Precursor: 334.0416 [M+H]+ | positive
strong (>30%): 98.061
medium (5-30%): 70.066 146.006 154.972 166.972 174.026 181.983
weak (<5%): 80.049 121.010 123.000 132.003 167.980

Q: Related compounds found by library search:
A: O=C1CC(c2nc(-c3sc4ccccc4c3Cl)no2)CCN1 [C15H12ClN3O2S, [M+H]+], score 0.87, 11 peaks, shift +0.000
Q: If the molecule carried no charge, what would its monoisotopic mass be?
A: 333.0339
Q: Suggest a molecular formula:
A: C15H12ClN3O2S
Q: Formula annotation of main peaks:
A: 166.972 C8H4ClS+, 98.061 C5H8NO+, 70.066 C4H8N+
Q: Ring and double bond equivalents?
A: 11
Q: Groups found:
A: lactam, benzene ring, thiophene, aryl chloride
Q: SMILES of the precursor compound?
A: CN1CC(c2nc(-c3sc4ccccc4c3Cl)no2)CC1=O
Q: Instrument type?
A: Bruker timsTOF Pro 2
Q: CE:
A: 60 eV
Q: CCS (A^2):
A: 181.1
